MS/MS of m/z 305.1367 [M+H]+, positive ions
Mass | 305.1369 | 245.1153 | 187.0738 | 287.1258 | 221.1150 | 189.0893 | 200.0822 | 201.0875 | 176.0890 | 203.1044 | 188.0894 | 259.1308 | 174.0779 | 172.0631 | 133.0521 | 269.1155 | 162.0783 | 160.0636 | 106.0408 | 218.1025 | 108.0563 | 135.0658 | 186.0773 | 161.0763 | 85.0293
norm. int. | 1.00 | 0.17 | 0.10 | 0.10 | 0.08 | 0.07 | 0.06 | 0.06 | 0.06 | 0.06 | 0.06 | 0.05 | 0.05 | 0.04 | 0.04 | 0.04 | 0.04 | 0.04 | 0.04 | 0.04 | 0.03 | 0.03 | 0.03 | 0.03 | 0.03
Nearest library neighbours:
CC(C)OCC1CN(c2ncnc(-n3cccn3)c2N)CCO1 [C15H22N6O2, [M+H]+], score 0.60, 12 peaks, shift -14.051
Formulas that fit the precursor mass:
C8H19F3N6OS (+0.4 ppm), C13H16N6O3 (+3.4 ppm), C15H22F2O2S (-4.7 ppm), C13H16F4N4 (-5.5 ppm), C8H14F2N10O (-8.5 ppm); 38 CHNOPSFCl formulas within 10 ppm
Composition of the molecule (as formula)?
C13H16N6O3
What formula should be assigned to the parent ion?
C13H17N6O3+
What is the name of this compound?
2-{4-[5-amino-6-(1H-pyrazol-1-yl)pyrimidin-4-yl]morpholin-2-yl}acetic acid
Write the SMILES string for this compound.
c1ccnn1-c1ncnc(N2CCOC(CC(=O)O)C2)c1N
Which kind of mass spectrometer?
Bruker timsTOF Pro 2
Collision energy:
stepped 20/40/60 eV
